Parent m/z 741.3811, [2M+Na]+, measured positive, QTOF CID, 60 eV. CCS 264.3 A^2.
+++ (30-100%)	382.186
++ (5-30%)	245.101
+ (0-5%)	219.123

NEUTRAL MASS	359.1957
FORMULA	C18H25N5O3
